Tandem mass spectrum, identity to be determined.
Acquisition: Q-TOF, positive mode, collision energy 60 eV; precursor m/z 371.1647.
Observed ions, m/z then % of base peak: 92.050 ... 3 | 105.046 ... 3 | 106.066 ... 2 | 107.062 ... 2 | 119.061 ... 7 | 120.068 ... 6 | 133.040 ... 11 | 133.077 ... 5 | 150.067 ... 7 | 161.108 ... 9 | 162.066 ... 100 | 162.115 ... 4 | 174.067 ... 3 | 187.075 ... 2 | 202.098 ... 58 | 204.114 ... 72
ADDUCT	[M+H]+
FORMULA	C20H23ClN4O
GROUPS	aniline nitrogen, urea, benzene ring, pyridine, pyrrolidine, aryl chloride
SMILES	O=C(NCc1ccc(N2CCCC2)nc1)N1CCc2c(Cl)cccc2C1
